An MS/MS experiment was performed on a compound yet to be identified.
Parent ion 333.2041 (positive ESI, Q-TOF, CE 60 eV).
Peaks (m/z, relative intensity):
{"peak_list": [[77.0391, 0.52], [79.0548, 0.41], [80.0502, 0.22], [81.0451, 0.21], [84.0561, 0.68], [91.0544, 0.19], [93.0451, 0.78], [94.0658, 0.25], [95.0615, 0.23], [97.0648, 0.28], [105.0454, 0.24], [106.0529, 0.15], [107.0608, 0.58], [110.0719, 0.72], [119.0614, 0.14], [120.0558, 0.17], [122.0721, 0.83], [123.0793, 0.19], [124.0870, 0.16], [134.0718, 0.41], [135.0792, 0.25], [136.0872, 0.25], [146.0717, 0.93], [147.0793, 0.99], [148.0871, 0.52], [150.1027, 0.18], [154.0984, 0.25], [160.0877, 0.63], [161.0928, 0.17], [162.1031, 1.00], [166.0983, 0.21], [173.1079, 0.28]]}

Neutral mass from [M+H]+: 333.2041 - 1.0073 = 332.1968 Da.
Accurate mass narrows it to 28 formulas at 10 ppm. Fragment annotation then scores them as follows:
C16H24N6O2 +2.3 ppm, 100%
C11H22F2N10 -8.7 ppm, 85%
C21H24N4 -9.9 ppm, 95%
m/z 154.0984 -> C7H12N3O+ (from C16H24N6O2); no match within C21H24N4.
We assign C16H24N6O2, which fits the MS/MS peaks best (+2.3 ppm; RDBE = 8).
Peak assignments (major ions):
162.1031 C9H12N3+, loss of C7H13N3O2
160.0877 C9H10N3+, loss of C7H15N3O2
146.0717 C8H8N3+, loss of C8H17N3O2
122.0721 C6H8N3+, loss of C10H17N3O2
110.0719 C5H8N3+, loss of C11H17N3O2
107.0608 C6H7N2+, loss of C10H18N4O2
93.0451 C5H5N2+, loss of C11H20N4O2
84.0561 C3H6N3+, loss of C13H19N3O2
77.0391 C6H5+, loss of C10H20N6O2
Spectrum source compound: COCc1nc(C)cc(NCC2CC(c3nncn3C)CC2O)n1, C16H24N6O2.
